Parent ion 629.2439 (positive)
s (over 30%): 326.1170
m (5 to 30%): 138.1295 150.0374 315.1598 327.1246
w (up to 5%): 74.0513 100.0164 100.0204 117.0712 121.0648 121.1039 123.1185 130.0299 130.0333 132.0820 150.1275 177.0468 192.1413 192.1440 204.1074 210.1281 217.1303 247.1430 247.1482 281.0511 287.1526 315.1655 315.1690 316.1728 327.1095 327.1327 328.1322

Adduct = [2M+Na]+
Neutral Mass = 303.1271
Formula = C17H18FNO3
Smiles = CC(CNC(=O)Cc1ccccc1O)Oc1ccccc1F
Instrument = Bruker timsTOF Pro 2
Collision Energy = 20/40/60 eV combined
Ccs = 235.6
